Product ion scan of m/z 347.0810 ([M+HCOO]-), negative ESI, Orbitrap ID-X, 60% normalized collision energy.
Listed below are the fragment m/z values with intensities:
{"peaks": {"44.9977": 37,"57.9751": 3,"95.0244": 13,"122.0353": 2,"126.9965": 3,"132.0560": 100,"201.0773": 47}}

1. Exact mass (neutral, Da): 302.0837
2. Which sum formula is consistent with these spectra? C14H14N4O2S
3. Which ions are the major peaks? 132.0560 C7H6N3-, 126.9965 C4H3N2OS-, 95.0244 C4H3N2O-
4. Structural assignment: c1(CNC(=O)CC2CSc3nccc(=O)n32)cccnc1
